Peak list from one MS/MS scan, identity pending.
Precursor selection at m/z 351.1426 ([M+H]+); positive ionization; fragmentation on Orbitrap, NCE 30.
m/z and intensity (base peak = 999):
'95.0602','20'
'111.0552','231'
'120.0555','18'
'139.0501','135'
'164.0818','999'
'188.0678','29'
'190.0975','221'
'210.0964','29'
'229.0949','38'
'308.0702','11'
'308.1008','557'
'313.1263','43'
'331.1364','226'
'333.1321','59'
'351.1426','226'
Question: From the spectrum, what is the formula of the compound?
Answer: C17H17F3N4O
Question: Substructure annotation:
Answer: amide, aniline nitrogen, benzene ring, piperazine, trifluoromethyl
Question: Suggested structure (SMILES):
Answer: Cc1cncc(C(=O)N2CCN(c3cccc(C(F)(F)F)c3)CC2)n1
